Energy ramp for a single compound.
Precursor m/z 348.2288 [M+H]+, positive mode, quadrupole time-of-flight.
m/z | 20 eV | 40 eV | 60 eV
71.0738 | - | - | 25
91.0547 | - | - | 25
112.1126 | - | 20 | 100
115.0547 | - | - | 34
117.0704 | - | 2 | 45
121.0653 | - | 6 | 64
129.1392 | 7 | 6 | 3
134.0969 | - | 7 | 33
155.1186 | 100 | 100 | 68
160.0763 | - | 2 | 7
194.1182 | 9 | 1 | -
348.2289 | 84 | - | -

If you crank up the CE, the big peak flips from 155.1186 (C8H15N2O+) to 112.1126 (C7H14N+).
1. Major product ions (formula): 155.1186 C8H15N2O+; 134.0969 C9H12N+; 121.0653 C8H9O+; 117.0704 C9H9+; 115.0547 C9H7+; 112.1126 C7H14N+; 71.0738 C4H9N+
2. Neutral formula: C19H29N3O3
3. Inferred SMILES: COC(=O)C(C)(CNC(=O)NC1CCC(N(C)C)C1)c1ccccc1
4. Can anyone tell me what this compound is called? methyl 3-({[(1R,3S)-3-(dimethylamino)cyclopentyl]carbamoyl}amino)-2-methyl-2-phenylpropanoate
